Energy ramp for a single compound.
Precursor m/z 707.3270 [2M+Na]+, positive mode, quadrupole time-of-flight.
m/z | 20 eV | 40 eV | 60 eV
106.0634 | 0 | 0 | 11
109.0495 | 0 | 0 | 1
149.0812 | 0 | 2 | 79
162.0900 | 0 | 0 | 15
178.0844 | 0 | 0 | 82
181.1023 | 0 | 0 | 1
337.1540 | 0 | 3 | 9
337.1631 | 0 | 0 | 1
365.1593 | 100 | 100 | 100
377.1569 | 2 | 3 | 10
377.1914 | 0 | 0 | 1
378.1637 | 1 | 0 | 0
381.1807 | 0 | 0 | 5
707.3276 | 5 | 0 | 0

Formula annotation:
C18H22N4O3
Which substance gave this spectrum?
3-{1-[2-(4-phenyl-1H-1,2,3-triazol-1-yl)acetyl]piperidin-2-yl}propanoic acid
Identify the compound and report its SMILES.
O=C(O)CCC1CCCCN1C(=O)Cn1cc(-c2ccccc2)nn1
